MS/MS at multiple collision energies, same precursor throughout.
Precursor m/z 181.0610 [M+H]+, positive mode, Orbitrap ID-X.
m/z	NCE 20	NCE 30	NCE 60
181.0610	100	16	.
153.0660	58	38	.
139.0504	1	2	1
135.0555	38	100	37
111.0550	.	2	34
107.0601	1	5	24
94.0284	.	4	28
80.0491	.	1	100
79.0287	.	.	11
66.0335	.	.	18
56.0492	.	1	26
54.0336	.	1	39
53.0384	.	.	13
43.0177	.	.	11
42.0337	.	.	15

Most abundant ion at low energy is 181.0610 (C8H9N2O3+); at high energy it is 80.0491 (C5H6N+).
Q: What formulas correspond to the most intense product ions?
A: 153.0660 C7H9N2O2+; 135.0555 C7H7N2O+; 111.0550 C5H7N2O+; 107.0601 C6H7N2+; 94.0284 C5H4NO+; 80.0491 C5H6N+; 43.0177 C2H3O+; 42.0337 C2H4N+
Q: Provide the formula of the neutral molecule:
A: C8H8N2O3
Q: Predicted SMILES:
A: N(C(C)=O)c1ccc(C(=O)O)nc1
